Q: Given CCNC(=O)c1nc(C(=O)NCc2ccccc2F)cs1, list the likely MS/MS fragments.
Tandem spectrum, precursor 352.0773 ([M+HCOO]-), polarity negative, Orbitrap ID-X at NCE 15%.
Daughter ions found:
peakList <- data.frame(mz = c(44.9976, 235.0336, 306.0707),
  intensity = c(100, 29, 15),
  annotation = c(NA, NA, "C14H13FN3O2S-"))
